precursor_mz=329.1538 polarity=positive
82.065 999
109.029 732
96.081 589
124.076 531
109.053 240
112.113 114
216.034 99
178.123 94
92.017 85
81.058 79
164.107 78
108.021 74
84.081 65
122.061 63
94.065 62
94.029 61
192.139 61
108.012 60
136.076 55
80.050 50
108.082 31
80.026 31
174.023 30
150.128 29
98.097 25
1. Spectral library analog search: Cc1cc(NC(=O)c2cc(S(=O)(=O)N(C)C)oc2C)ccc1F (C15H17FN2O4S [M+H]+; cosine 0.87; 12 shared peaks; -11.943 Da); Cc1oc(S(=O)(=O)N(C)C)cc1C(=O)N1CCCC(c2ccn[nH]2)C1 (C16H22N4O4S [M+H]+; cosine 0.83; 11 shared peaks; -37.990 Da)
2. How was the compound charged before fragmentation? [M+H]+
3. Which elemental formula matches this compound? C15H24N2O4S
4. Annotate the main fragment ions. 109.029 C6H5O2+, 96.081 C6H10N+, 82.065 C5H8N+
5. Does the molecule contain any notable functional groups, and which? amide, sulfonamide, piperidine, furan
6. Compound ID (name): 4-(3-ethylpiperidine-1-carbonyl)-N,N,5-trimethylfuran-2-sulfonamide
7. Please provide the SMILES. CCC1CCCN(C(=O)c2cc(S(=O)(=O)N(C)C)oc2C)C1
8. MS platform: Bruker timsTOF Pro 2
9. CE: 60 eV
10. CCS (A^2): 180.8
